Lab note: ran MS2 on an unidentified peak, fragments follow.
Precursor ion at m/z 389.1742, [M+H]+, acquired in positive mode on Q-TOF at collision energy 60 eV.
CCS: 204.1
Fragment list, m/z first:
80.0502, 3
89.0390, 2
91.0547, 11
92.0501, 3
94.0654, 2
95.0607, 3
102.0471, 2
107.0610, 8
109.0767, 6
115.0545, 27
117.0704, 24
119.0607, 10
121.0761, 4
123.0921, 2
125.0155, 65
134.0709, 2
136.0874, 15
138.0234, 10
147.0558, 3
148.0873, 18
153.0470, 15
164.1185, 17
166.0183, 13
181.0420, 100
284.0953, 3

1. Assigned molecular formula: C20H25ClN4O2
2. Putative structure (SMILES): CC(C)c1ccc(C(=O)N2CCc3c(cnn3C)C2C(=O)N(C)C)cc1Cl
